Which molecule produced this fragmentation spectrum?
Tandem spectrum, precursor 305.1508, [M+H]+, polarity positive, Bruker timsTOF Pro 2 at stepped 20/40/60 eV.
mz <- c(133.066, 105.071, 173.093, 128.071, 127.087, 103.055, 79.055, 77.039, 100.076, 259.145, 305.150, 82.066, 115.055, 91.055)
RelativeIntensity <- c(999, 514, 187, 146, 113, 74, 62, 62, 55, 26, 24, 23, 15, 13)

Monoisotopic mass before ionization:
304.1423
Identify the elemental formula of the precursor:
C16H21N2O4+
The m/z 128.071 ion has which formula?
C6H10NO2+
The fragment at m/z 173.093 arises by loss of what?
C9H8O
Which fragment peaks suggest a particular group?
77.039 = phenyl
Which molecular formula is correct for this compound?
C16H20N2O4
Detected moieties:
carboxylic acid, amide, tertiary amine, benzene ring, pyrrolidine
Structure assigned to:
1-{[(3,4-dihydro-2H-1-benzopyran-4-yl)carbamoyl]methyl}pyrrolidine-2-carboxylic acid
Please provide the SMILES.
O=C(CN1CCCC1C(=O)O)NC1CCOc2ccccc21
